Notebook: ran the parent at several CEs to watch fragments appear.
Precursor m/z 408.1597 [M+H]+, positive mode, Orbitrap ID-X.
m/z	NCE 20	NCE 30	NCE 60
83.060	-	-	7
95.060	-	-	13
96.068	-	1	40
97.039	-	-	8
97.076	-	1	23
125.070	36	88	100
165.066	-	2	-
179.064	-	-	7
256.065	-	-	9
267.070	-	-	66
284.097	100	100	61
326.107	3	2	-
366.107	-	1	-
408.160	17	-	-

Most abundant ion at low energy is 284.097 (C14H14N5S+); at high energy it is 125.070 (C6H9N2O+).
Q: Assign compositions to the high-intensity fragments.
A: 284.097 C14H14N5S+; 267.070 C14H11N4S+; 125.070 C6H9N2O+; 97.076 C5H9N2+; 96.068 C5H8N2+; 95.060 C5H7N2+
Q: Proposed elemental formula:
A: C20H21N7OS
Q: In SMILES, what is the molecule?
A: Cn1cc(C(CO)Nc2nc(-c3cnccn3)nc3sc4c(c23)CCCC4)cn1
